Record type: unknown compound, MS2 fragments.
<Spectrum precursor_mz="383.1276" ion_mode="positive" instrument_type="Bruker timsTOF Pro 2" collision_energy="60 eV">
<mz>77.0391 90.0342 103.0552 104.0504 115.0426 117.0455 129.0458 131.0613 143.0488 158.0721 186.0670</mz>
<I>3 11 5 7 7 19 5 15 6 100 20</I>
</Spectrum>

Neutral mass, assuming [M+H]+: 383.1276 - 1.0073 = 382.1203 Da.
Considering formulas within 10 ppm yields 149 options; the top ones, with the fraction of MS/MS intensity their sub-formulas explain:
C13H19ClN10S 0.0 ppm, 100%
C15H16F2N6O4 +0.6 ppm, 100%
C17H22N2O6S +1.2 ppm, 100%
C20H19ClN4O2 +1.8 ppm, 100%
C16H12F2N10 -2.9 ppm, 100%
Spectrum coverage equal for C20H19ClN4O2 and C16H12F2N10. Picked C20H19ClN4O2, +1.8 ppm, RDBE 13.
Main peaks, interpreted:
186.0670 C10H8N3O+, loss of C10H12ClNO
158.0721 C9H8N3+, loss of C11H12ClNO2
115.0426 C8H5N+, loss of C12H15ClN3O2
104.0504 C7H6N+, loss of C13H14ClN3O2
90.0342 C6H4N+, loss of C14H16ClN3O2
Output: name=2-(2-chlorophenyl)-4-[4-(1-methyl-1H-1,2,4-triazol-3-yl)benzoyl]morpholine; formula=C20H19ClN4O2; smiles=c1ccc(Cl)c(C2CN(C(=O)c3ccc(-c4ncn(C)n4)cc3)CCO2)c1
